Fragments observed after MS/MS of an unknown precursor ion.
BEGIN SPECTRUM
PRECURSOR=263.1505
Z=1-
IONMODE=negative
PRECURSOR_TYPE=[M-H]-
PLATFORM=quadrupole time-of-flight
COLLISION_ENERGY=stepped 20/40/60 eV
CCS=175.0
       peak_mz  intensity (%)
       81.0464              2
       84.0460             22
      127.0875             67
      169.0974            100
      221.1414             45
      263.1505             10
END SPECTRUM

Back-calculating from [M-H]-, 263.1505 + 1.0073 yields a neutral mass of 264.1578 Da.
Against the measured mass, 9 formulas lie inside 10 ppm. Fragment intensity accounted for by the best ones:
C8H21ClN8 0.0 ppm, 91%
C13H20N4O2 -3.2 ppm, 100%
C9H16N10 +6.9 ppm, 29%
C10H21FN4O3 -7.5 ppm, 100%
C11H25N2O3P -9.5 ppm, 100%
Coverage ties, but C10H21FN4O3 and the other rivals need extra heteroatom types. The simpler C13H20N4O2 is right (-3.2 ppm; RDBE 6).
My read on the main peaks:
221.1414 C11H17N4O-, loss of ketene (C2H2O)
169.0974 C8H13N2O2-, loss of C5H6N2
127.0875 C6H11N2O-, loss of C7H8N2O
84.0460 C4H6NO-, loss of C9H13N3O
The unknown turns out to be 1-acetyl-3-methyl-N-[(3-methyl-1H-pyrazol-4-yl)methyl]pyrrolidine-3-carboxamide; its formula is C13H20N4O2 and its SMILES is CC(=O)N1CCC(C)(C(=O)NCc2c[nH]nc2C)C1.
